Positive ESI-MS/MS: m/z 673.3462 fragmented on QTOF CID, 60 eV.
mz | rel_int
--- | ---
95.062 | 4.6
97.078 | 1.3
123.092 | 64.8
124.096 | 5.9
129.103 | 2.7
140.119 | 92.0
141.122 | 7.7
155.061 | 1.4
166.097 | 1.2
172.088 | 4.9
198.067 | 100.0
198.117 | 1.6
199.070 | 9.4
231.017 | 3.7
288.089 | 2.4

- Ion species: [2M+H]+
- So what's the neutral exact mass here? 336.1699
- Candidate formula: C18H20N6O
- Fragment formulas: 198.067 C11H8N3O+, 172.088 C10H10N3+, 140.119 C7H14N3+, 123.092 C7H11N2+, 95.062 C5H7N2+
- Propose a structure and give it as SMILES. O=C(Nc1ccc(-c2ccccc2)nn1)NC(C)Cc1cc(C)[nH]n1
